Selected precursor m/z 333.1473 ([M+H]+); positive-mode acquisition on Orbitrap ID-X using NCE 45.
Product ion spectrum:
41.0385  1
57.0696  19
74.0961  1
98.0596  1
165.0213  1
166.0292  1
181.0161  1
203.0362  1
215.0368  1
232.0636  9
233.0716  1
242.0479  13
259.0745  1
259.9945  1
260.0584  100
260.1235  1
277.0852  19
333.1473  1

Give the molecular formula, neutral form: C17H21ClN4O
Connectivity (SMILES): CC(C)(C)NC(=O)C1CCN(c2cnc3cc(Cl)ccc3n2)C1
